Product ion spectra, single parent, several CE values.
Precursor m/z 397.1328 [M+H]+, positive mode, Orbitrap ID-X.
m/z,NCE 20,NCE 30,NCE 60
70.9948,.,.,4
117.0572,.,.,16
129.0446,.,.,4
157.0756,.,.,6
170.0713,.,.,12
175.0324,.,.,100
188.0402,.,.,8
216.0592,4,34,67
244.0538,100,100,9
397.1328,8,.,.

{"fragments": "244.0538 C12H10N3OS+, 216.0592 C11H10N3S+, 170.0713 C10H8N3+, 117.0572 C8H7N+", "formula": "C20H20N4O3S", "smiles": "COc1ccc(NC(=O)CSc2cc(-c3ccccn3)nc(C)n2)cc1OC"}
